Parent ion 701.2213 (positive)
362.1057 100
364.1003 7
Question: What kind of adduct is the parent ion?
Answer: [2M+Na]+
Question: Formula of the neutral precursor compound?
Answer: C17H17N5OS
Question: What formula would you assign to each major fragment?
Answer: 362.1057 C17H17N5NaOS+
Question: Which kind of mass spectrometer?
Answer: Bruker timsTOF Pro 2
Question: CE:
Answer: 20 eV
Question: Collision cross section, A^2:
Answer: 239.3
